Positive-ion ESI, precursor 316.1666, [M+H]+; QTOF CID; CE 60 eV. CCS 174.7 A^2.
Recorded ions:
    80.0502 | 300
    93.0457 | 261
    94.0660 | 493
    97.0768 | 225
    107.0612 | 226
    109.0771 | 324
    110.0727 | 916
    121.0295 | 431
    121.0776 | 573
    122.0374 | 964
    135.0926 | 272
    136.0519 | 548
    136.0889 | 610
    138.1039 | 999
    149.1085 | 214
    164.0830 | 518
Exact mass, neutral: 315.1583. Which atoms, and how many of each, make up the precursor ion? C17H22N3O3+. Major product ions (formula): 164.0830 C8H10N3O+; 138.1039 C7H12N3+; 136.0889 C7H10N3+; 136.0519 C6H6N3O+; 122.0374 C5H4N3O+; 121.0776 C7H9N2+; 121.0295 C7H5O2+; 110.0727 C5H8N3+. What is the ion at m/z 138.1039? C7H12N3+. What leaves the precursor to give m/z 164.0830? C9H12O2. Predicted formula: C17H21N3O3. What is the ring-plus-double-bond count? 9. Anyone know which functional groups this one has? amide, methoxy, benzene ring, pyrazole. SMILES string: COc1ccccc1OCCC(=O)Nc1c2c(nn1C)CCC2.
